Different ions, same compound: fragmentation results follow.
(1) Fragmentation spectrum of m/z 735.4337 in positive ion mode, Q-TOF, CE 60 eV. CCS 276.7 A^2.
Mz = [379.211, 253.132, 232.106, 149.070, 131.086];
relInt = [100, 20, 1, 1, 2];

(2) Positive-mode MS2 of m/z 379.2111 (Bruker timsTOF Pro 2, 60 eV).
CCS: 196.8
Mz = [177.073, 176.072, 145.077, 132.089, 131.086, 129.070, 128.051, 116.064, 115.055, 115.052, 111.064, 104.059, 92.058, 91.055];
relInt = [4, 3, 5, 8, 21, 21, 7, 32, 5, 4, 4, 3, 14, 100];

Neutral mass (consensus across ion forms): 356.2222 from 735.4337 as [2M+Na]+, 356.2219 from 379.2111 as [M+Na]+
Which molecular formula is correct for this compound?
C20H28N4O2
Annotate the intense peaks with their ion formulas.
from the [M+Na]+ precursor, 131.086 C10H11+; 129.070 C10H9+; 128.051 C9H6N+; 116.064 C9H8+; 91.055 C7H7+
Proposed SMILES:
N(C(=O)NC(C)(C)c1noc(C(C)(C)C)n1)C(c1ccccc1)C1CC1
Name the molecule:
3-[2-(5-tert-butyl-1,2,4-oxadiazol-3-yl)propan-2-yl]-1-[cyclopropyl(phenyl)methyl]urea
